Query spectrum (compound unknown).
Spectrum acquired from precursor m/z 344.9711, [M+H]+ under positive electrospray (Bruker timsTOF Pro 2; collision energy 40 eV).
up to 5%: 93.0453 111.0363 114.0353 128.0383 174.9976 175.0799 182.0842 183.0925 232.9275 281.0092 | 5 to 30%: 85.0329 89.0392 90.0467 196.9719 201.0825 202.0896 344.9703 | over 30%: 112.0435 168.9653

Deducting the [M+H]+ adduct from the precursor gives 344.9711 - 1.0073 = 343.9638 Da.
Allowing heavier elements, C12H10BrFN2O2S fits at +2.3 ppm (RDBE 8).
Fragment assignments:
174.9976 C5H4FN2O2S+, loss of C7H7Br
111.0363 C5H4FN2+, loss of C7H7BrO2S
90.0467 C7H6+, loss of C5H5BrFN2O2S
ID: Cc1ccc(Br)c(S(=O)(=O)Nc2ccncc2F)c1  FORMULA: C12H10BrFN2O2S
